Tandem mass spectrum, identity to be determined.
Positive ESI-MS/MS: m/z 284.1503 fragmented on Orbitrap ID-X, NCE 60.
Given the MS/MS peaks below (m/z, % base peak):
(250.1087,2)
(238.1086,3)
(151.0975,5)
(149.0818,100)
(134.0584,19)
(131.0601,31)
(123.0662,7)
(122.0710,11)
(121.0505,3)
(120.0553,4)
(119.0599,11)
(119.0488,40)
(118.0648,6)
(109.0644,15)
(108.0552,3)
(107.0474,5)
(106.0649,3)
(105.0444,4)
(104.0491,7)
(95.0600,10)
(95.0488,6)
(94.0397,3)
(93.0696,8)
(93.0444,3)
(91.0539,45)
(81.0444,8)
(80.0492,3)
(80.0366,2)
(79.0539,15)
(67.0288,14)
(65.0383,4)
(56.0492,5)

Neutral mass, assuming [M+H]+: 284.1503 - 1.0073 = 283.1430 Da.
Only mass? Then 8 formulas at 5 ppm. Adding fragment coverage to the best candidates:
C15H25NS2 +0.6 ppm, 24%
C15H17N5O -1.0 ppm, 99%
C14H21NO5 +3.7 ppm, 39%
For C15H17N5O, m/z 149.0818 corresponds to C7H9N4+; C14H21NO5 offers no such fragment.
The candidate C15H17N5O wins on explained fragment intensity; error -1.0 ppm, RDBE 10.
Top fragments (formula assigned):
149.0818 C7H9N4+, loss of C8H9NO
134.0584 C6H6N4+, loss of C9H12NO
123.0662 C5H7N4+, loss of C10H11NO
119.0488 C8H7O+, loss of C7H11N5
93.0696 C7H9+, loss of C8H9N5O
91.0539 C7H7+, loss of C8H11N5O
79.0539 C6H7+, loss of C9H11N5O
Cleaved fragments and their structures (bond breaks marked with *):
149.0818 *c1[nH]nc2c1c(CC)nn2C
123.0662 *c1nn(C)c2n[nH]c(*)c12
119.0488 *C(=O)c1ccc(C)cc1
93.0696 *c1ccc(C)cc1
Taken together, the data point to N(C(=O)c1ccc(C)cc1)c1[nH]nc2c1c(CC)nn2C (C15H17N5O).
